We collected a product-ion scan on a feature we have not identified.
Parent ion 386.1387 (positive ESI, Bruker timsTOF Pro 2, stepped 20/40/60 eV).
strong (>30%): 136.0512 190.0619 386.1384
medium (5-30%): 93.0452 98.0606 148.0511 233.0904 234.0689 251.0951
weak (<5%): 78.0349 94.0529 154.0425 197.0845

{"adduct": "[M+H]+", "precursor_ion": "C19H21ClN5O2+", "fragments": "190.0619 C9H8N3O2+, 136.0512 C6H6N3O+, 98.0606 C5H8NO+", "formula": "C19H20ClN5O2", "groups": "amide, secondary amine, benzene ring, pyridine, piperazine, aryl chloride", "smiles": "O=C(CCn1nc2ccccn2c1=O)N1CCNCC1c1cccc(Cl)c1", "name": "2-{3-[2-(3-chlorophenyl)piperazin-1-yl]-3-oxopropyl}-2H,3H-[1,2,4]triazolo[4,3-a]pyridin-3-one"}
